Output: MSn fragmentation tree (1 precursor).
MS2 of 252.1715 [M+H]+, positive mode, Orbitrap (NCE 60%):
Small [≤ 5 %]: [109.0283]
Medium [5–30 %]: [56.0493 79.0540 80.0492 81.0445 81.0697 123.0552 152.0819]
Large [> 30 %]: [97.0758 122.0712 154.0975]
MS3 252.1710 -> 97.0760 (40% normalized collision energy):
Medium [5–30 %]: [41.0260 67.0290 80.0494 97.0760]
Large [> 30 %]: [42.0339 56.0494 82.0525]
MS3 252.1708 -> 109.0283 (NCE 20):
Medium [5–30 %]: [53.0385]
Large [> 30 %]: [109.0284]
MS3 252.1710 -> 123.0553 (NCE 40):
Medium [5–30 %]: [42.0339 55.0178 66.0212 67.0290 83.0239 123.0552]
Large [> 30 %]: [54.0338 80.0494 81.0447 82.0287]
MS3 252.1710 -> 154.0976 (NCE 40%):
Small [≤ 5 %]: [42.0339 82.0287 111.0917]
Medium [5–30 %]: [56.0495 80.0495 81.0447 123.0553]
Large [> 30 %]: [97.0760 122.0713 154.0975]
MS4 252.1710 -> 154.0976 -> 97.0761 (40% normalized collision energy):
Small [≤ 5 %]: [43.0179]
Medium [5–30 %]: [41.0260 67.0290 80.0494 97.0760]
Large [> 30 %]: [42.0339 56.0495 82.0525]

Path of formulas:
C13H22N3O2+ -(C8H13NO2)-> C5H9N2+
C13H22N3O2+ -(C7H15NO)-> C6H7N2O+
C13H22N3O2+ -(C6H10O)-> C7H12N3O+ -(C2H3NO)-> C5H9N2+
1. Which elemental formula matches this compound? C13H21N3O2
2. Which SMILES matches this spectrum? C1CCCC1(O)CN(C)c1cc(C)nc(OC)n1
